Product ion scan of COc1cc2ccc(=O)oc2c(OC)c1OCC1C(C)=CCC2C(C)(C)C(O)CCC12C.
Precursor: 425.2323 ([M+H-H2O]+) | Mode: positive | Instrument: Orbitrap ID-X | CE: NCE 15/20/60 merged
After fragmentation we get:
m/z:67.0540 | ab:12
m/z:81.0697 | ab:10
m/z:95.0854 | ab:31
m/z:105.0697 | ab:14
m/z:109.1011 | ab:18
m/z:119.0854 | ab:17
m/z:133.1012 | ab:21
m/z:175.1487 | ab:14
m/z:190.0261 | ab:11
m/z:203.1798 | ab:70
m/z:209.0449 | ab:18
m/z:223.0607 | ab:100
